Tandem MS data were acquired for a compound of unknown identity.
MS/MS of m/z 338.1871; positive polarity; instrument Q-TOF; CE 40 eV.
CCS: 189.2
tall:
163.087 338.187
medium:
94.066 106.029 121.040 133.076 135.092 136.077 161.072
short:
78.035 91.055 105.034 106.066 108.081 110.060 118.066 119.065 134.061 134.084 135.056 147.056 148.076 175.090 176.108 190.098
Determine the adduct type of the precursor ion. [M+H]+. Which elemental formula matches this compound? C20H23N3O2. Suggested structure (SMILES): CC1CN(C(=O)c2ccc(NC3CC3)nc2)CC(c2ccccc2)O1. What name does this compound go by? N-cyclopropyl-5-(2-methyl-6-phenylmorpholine-4-carbonyl)pyridin-2-amine.
